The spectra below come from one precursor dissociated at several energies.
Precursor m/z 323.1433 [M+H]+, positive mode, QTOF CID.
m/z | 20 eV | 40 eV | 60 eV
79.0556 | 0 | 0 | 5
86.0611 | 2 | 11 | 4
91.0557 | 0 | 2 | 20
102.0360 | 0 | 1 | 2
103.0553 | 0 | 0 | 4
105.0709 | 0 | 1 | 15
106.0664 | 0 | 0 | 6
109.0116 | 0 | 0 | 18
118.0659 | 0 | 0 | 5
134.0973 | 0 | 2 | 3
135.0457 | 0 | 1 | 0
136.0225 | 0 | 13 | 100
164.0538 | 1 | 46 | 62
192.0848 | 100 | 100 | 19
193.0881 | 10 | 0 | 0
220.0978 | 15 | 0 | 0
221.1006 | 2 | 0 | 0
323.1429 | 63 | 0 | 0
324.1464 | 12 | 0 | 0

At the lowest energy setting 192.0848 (C11H14NS+) is the base peak; at the highest, 136.0225 (C7H6NS+) is.
1. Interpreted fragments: 220.0978 C12H14NO3+; 192.0848 C11H14NS+; 164.0538 C9H10NS+; 136.0225 C7H6NS+; 105.0709 C8H9+; 91.0557 C7H7+; 86.0611 C4H8NO+
2. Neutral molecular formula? C16H22N2O3S
3. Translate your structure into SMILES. CCNC(=O)COC(=O)C(c1ccccc1)N1CCSCC1
4. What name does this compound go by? (ethylcarbamoyl)methyl 2-phenyl-2-(thiomorpholin-4-yl)acetate
